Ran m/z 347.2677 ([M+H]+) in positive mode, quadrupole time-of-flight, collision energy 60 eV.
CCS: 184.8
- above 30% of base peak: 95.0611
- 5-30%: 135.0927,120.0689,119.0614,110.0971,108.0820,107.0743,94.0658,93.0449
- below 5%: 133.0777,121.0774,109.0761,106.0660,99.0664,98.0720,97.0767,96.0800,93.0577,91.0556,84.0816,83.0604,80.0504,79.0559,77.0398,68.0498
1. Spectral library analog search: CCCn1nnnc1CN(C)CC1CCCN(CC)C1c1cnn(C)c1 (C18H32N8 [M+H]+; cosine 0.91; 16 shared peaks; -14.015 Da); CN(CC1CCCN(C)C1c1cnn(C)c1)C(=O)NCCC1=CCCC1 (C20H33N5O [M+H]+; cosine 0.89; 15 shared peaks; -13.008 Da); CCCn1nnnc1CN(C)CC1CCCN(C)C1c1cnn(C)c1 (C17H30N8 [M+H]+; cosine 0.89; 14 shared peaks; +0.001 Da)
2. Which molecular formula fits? C17H30N8
3. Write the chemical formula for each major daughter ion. 135.0927 C8H11N2+; 119.0614 C7H7N2+; 108.0820 C7H10N+; 95.0611 C5H7N2+; 94.0658 C6H8N+
4. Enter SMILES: CC(C)n1nnnc1CN(C)CC1CCCN(C)C1c1cnn(C)c1
